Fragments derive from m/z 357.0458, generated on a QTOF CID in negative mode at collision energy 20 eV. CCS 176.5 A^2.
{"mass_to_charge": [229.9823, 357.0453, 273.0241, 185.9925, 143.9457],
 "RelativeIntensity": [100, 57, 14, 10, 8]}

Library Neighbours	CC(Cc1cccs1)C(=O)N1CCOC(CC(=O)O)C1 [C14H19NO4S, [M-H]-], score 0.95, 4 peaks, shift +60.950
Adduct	[M-H]-
Neutral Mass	358.0528
Formula	C14H19BrN2O4
Groups	carboxylic acid, amide, morpholine, aryl bromide
Smiles	CC(C)n1cc(Br)cc1C(=O)N1CCOC(CC(=O)O)C1
